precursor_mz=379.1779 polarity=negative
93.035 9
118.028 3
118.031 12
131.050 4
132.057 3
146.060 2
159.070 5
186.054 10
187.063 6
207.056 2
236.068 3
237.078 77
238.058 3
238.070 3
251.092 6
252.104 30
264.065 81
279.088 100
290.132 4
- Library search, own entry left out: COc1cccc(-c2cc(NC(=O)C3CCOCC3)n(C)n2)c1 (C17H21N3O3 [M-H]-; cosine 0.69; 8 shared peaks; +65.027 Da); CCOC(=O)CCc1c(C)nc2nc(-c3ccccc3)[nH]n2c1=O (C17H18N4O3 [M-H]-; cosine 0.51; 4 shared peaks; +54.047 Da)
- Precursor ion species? [M-H]-
- What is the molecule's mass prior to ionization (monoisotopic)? 380.1848
- Best-fit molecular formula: C21H24N4O3
- Which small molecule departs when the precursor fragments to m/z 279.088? C6H12O
- Functional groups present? amide; methoxy; benzene ring; pyrimidine
- Enter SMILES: c1cc(OC)ccc1-n1c(C)c(C)c2c(NC(=O)C3CCOCC3)ncnc21
- MS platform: Bruker timsTOF Pro 2
- Collision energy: 60 eV
- CCS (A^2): 204.8
